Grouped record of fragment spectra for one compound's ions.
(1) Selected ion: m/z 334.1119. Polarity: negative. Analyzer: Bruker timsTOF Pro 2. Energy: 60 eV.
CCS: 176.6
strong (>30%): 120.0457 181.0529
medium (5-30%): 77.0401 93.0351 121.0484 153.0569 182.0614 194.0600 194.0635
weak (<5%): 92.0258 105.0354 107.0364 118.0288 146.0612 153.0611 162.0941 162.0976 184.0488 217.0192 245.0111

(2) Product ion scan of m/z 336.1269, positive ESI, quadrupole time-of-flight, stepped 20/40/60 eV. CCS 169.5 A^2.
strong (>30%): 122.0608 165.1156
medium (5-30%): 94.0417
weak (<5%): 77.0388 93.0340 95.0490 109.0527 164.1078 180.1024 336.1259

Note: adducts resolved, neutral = 335.1192 from 334.1119 as [M-H]-; 335.1196 from 336.1269 as [M+H]+.
Identify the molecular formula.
C17H21NO4S
Main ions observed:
from the [M-H]- precursor, 194.0635 C10H12NOS-, 120.0457 C7H6NO-, 118.0288 C7H4NO-, 93.0351 C6H5O-, 77.0401 C6H5-
Connectivity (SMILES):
O=S(=O)(c1ccccc1OC)N(CC(C)C)c1cccc(O)c1
